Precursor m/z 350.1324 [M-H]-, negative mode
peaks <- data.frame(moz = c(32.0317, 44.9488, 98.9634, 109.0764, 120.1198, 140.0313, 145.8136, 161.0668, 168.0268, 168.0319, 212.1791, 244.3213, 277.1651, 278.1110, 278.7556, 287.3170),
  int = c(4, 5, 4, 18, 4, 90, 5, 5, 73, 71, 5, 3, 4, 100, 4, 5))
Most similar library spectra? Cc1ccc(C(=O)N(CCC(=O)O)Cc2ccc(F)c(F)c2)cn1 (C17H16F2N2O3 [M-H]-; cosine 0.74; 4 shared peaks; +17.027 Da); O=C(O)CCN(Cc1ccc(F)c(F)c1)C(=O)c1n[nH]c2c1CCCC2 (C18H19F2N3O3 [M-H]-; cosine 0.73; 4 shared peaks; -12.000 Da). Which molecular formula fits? C17H19F2N3O3. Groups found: carboxylic acid; amide; benzene ring; pyrazole; aryl fluoride. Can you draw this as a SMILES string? c1(F)cc(CN(CCC(=O)O)C(=O)c2c(C)nn(C)c2C)ccc1F. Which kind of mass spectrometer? Bruker timsTOF Pro 2. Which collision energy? 40 eV. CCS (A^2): 201.6.
